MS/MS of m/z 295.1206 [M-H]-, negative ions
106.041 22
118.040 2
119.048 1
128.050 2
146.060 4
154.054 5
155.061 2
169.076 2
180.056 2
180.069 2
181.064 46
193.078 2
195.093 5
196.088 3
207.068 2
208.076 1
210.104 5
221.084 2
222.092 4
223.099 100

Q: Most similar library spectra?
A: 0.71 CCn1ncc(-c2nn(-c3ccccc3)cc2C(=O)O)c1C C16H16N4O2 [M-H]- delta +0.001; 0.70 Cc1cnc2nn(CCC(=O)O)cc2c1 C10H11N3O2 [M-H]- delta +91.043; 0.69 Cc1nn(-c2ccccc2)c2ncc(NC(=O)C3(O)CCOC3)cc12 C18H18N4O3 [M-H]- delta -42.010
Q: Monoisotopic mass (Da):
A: 296.1273
Q: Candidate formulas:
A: C10H22Cl2N6 (-1.4 ppm), C16H16N4O2 (+1.9 ppm), C8H21ClN8S (-6.6 ppm), C12H22ClFN2O3 (-8.2 ppm); 29 CHNOPSFCl formulas within 10 ppm
Q: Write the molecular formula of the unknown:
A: C16H16N4O2
Q: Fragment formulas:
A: 223.099 C13H11N4-; 154.054 C10H6N2-
Q: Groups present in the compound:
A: carboxylic acid, benzene ring, pyrazole
Q: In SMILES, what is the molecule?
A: CCn1cc(-c2nn(-c3ccccc3)cc2C(=O)O)c(C)n1
Q: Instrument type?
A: Bruker timsTOF Pro 2
Q: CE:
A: 40 eV
Q: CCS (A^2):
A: 179.1
